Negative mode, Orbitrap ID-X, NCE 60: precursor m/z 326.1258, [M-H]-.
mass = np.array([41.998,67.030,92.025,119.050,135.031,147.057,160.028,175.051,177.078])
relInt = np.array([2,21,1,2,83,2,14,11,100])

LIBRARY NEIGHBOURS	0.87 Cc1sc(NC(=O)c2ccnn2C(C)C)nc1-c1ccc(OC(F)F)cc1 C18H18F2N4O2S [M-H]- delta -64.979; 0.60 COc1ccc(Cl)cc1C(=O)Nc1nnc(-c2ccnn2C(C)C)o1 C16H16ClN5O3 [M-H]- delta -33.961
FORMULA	C16H17N5O3
SMILES	o1c(NC(=O)c2ccnn2C(C)C)nnc1-c1cccc(OC)c1
